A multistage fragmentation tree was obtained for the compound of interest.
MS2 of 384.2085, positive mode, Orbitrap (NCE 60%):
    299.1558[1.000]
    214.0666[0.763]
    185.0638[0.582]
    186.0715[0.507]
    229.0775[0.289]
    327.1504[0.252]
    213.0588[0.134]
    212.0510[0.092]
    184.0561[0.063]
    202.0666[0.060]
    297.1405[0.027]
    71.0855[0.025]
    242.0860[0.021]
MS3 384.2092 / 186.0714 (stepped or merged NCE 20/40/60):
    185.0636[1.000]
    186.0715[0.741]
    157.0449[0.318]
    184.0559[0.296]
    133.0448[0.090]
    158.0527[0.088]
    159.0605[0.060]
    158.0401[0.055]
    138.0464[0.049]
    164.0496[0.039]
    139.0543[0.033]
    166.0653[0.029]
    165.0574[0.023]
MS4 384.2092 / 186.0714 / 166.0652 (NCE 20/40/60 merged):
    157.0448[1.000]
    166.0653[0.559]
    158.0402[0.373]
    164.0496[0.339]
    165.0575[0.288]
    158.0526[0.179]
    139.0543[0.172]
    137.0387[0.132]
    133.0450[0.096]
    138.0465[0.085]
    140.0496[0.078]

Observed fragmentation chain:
C22H27FN3O2+, minus C10H18N2O2 gives C12H9FN+, minus FH gives C12H8N+
1. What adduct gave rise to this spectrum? [M+H]+
2. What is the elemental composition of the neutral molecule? C22H26FN3O2
3. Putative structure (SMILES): Cc1c(F)cc(C(=O)NC2CC2)cc1-c1ccc(C(=O)NCC(C)(C)C)cn1
4. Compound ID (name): Losmapimod
